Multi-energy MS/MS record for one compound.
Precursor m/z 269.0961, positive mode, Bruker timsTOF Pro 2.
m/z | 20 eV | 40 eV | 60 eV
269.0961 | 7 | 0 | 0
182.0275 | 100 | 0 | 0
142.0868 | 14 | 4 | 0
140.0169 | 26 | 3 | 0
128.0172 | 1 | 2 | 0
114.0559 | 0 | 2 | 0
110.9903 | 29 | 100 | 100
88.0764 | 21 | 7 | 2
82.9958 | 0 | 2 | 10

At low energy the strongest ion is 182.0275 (C8H8NO2S+), but at high energy 110.9903 (C5H3OS+) outgrows it.
1. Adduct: [M+H]+
2. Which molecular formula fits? C12H16N2O3S
3. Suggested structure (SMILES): O=C(NCCC(=O)N1CCOCC1)c1cccs1
